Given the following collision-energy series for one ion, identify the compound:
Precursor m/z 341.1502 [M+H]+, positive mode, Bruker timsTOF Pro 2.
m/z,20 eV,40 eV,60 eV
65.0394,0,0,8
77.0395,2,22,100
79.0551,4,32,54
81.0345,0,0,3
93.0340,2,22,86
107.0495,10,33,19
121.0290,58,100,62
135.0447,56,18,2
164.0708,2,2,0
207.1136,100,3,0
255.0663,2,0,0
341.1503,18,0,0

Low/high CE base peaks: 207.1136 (C11H15N2O2+) / 77.0395 (C6H5+).
FRAGMENTS	207.1136 C11H15N2O2+, 135.0447 C8H7O2+, 121.0290 C7H5O2+, 107.0495 C7H7O+, 93.0340 C6H5O+, 79.0551 C6H7+, 77.0395 C6H5+
FORMULA	C19H20N2O4
SMILES	O=C(c1cccc(O)c1)N1CCN(C(=O)C2CC2c2ccco2)CC1
NAME	3-{4-[2-(furan-2-yl)cyclopropanecarbonyl]piperazine-1-carbonyl}phenol
